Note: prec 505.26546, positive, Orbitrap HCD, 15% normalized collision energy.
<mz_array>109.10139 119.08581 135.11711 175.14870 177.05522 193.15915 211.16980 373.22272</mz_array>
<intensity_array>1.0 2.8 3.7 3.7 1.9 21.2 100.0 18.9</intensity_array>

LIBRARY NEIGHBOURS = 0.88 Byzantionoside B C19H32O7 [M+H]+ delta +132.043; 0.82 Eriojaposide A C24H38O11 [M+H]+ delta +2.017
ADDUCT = [M+H]+
FORMULA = C24H40O11
NEUTRAL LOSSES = C5H8O4 (an anhydropentose) to 373.22272
NP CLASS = Terpenoids > Apocarotenoids > Apocarotenoids(ε-)
SMILES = C1=C(C)C(CCC(C)OC2OC(COC3OCC(O)C(O)C3O)C(O)C(O)C2O)C(C)(C)CC1=O
NAME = 2-Cyclohexen-1-one, 3,5,5-trimethyl-4-(3-((6-O-beta-D-xylopyranosyl-beta-D-glucopyranosyl)oxy)butyl)-
MAIN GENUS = Salacia
